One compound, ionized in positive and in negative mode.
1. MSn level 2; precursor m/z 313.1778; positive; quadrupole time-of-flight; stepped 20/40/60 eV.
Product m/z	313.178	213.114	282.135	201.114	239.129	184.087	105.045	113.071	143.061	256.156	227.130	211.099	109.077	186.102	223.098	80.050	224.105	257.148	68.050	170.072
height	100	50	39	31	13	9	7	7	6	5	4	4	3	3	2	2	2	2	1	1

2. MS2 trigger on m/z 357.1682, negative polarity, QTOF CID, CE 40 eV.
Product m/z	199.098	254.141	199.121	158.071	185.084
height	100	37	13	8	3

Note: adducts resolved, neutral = 312.1705 from 313.1778 as [M+H]+, 312.1700 from 357.1682 as [M+HCOO]-.
- Elemental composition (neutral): C16H20N6O
- Can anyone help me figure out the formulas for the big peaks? from the [M+HCOO]- precursor, 254.141 C14H16N5-, 199.098 C11H11N4-, 185.084 C10H9N4-, 158.071 C9H8N3-
- Structure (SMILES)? CNC(=O)NC1CN(c2nc(-c3ccncc3)nc(C)c2C)C1
